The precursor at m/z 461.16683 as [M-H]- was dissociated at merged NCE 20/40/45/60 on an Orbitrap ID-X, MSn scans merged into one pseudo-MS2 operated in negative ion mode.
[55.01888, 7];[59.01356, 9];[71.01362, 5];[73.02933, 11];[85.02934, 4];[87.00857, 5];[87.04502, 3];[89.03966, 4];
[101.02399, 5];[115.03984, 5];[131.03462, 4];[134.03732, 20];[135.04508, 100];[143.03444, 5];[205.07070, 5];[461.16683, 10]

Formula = C20H30O12
Class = Organic oxygen compounds > Organooxygen compounds
Np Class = Shikimates and Phenylpropanoids > Phenylethanoids (C6-C2)
Smiles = c1(CCOC2OC(COC3OC(C)C(O)C(O)C3O)C(O)C(O)C2O)ccc(O)c(O)c1
Name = Forsythoside E
Main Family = Oleaceae
